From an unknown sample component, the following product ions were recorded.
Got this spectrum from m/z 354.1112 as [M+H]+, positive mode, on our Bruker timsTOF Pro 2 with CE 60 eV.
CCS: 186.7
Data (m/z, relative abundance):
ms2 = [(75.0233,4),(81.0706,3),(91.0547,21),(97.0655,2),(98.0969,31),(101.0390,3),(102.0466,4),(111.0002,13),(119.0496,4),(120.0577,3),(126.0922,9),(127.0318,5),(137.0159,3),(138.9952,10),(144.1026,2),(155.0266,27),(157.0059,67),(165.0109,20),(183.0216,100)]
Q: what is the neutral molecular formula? C17H20ClNO5
2D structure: CC1CCC(C(=O)O)CN1C(=O)Cc1cc(Cl)c2c(c1)OCCO2
